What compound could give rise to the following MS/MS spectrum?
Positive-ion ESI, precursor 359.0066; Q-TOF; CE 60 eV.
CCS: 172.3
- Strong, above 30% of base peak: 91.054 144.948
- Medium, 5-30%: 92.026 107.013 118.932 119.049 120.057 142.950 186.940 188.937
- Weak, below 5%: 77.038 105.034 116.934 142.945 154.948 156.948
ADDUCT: [M+H]+
PRECURSOR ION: C13H16BrN2O3S+
DIAGNOSTIC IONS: 77.038 = phenyl
FORMULA: C13H15BrN2O3S
SMILES: C(C)c1nccn1S(=O)(=O)c1ccc(Br)c(OCC)c1
NAME: 1-(4-bromo-3-ethoxybenzenesulfonyl)-2-ethyl-1H-imidazole
